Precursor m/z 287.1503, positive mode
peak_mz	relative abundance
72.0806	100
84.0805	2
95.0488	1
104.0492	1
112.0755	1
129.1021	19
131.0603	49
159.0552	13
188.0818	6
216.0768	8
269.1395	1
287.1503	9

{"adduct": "[M+H]+", "formula": "C15H18N4O2", "precursor_ion": "C15H19N4O2+", "fragments": "131.0603 C8H7N2+, 129.1021 C6H13N2O+, 72.0806 C4H10N+", "smiles": "c1(CC(=O)NCC(=O)N2CCCC2)ccc2[nH]ncc2c1", "instrument": "Orbitrap ID-X", "collision_energy": "merged NCE 15/20/60"}
